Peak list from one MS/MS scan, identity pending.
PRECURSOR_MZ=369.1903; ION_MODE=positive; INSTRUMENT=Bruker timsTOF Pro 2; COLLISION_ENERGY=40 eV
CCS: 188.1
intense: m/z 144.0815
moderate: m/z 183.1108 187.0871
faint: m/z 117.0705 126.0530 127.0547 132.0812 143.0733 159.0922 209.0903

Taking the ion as [M+H]+, the neutral mass is 369.1903 - 1.0073 = 368.1830 Da.
Mass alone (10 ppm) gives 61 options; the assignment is C18H23F3N4O, error +1.7 ppm, RDBE 8.
Assigned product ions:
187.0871 C11H11N2O+, loss of C7H13F3N2
183.1108 C7H14F3N2+, loss of C11H10N2O
Result: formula C18H23F3N4O, SMILES C(CNC(=O)N1CCN(CC(F)(F)F)C(C)C1)c1cc2ccccc2[nH]1
